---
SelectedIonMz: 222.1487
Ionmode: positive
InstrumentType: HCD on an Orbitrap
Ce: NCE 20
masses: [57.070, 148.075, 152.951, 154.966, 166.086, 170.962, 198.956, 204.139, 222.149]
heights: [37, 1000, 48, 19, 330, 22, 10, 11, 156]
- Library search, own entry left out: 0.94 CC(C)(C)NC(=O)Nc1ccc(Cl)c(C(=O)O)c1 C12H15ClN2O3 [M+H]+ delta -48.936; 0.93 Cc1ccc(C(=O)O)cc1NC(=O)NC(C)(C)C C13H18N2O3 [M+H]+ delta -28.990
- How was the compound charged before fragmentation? [M+H-H2O]+
- Theoretical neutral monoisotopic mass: 239.1521
- Which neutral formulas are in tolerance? C11H23F2NS (+0.3 ppm), C13H21NO3 (-0.6 ppm), C6H21N7OS (-3.5 ppm), C7H22N5O2P (+3.7 ppm); 5 CHNOPSFCl formulas within 5 ppm
- From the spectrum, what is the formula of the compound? C13H21NO3
- Neutral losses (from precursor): C4H8 (butene) to 166.086
- State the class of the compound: Benzenoids > Benzene and substituted derivatives > Benzyl alcohols
- Substructure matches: phenol, alcohol, secondary amine, benzene ring
- Please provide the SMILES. CC(C)(C)NCC(O)c1ccc(O)c(CO)c1
- Which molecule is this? Salbutamol
